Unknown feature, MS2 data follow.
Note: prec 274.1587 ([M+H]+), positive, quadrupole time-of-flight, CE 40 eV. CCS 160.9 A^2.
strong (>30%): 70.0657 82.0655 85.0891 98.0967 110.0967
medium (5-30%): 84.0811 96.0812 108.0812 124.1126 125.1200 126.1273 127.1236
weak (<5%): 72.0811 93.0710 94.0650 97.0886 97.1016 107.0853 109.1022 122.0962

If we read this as [M+H]+, the neutral should be 274.1587 - 1.0073 = 273.1514 Da.
Searched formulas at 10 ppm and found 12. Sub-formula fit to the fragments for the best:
C10H17F2N7 +0.3 ppm, 100%
C12H23N3O2S +1.2 ppm, 100%
C20H19N -1.2 ppm, 96%
C12H20FN3O3 +9.3 ppm, 100%
Candidates C12H23N3O2S and C10H17F2N7 explain the spectrum equally; C12H23N3O2S is correct (+1.2 ppm, RDBE 3).
Interpretation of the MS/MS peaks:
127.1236 C7H15N2+, loss of C5H9NO2S
126.1273 C8H16N+, loss of C4H8N2O2S
125.1200 C8H15N+, loss of C4H9N2O2S
110.0967 C7H12N+, loss of C5H12N2O2S
98.0967 C6H12N+, loss of C6H12N2O2S
85.0891 C5H11N+, loss of C7H13N2O2S
84.0811 C5H10N+, loss of C7H14N2O2S
82.0655 C5H8N+, loss of C7H16N2O2S
70.0657 C4H8N+, loss of C8H16N2O2S
Proposed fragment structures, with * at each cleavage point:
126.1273 *CC(C)(C)NC(C)(C)C*
125.1200 *CC(C)(C)NC(C)(C)C*
98.0967 *C(C)(C)NC(*)(C)C
70.0657 *CCCC#N
All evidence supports C12H23N3O2S with the connectivity CC1(C)CN(S(=O)(=O)CCCC#N)CC(C)(C)N1.
